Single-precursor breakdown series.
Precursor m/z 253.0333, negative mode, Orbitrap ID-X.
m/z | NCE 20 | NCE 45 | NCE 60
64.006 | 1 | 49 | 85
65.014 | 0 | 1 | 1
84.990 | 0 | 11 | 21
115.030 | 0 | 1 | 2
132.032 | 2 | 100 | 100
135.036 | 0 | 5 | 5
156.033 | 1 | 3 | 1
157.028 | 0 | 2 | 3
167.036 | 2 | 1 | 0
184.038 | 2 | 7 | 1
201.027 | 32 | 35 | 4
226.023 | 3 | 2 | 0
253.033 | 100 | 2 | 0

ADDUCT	[M-H]-
FORMULA	C10H5F3N4O
SMILES	N#CC(C#N)=NNc1ccc(OC(F)(F)F)cc1
NAME	FCCP
